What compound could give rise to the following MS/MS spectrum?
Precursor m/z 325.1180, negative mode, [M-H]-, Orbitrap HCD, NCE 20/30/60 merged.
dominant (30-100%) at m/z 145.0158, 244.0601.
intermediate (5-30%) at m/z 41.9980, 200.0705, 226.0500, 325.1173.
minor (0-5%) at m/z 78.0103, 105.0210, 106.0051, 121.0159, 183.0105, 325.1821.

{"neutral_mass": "326.1267", "precursor_ion": "C18H17N2O4-", "diagnostic_ions": "41.9980 = cyanate", "formula": "C18H18N2O4", "smiles": "O=C(NCC(C)C)c1ccc2c(c1)C(=O)N(Cc1ccco1)C2=O"}
